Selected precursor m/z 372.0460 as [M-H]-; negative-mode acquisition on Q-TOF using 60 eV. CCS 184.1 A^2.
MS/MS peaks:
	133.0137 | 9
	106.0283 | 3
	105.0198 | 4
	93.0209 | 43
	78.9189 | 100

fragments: 133.0137 C5HN4O-, 93.0209 C3HN4-, 78.9189 Br-
diagnostic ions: 78.9189 = bromide
formula: C16H16BrN5O
rdbe: 11
groups: amide, nitrile, benzene ring, piperidine, aryl bromide
smiles: N#Cc1ncn(CC(=O)N2CCC(c3ccccc3Br)CC2)n1
